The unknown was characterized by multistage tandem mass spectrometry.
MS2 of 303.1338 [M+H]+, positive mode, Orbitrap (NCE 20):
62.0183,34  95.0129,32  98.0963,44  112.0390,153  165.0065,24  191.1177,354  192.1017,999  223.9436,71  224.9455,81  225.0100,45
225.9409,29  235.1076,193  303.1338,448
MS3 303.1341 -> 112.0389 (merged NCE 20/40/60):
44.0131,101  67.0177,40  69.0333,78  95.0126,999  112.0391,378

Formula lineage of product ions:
C16H19N2O4+ -(C11H13NO2)-> C5H6NO2+
formula	C16H18N2O4
smiles	O=C(NC1CCCCC1NC(=O)c1ccco1)c1ccco1
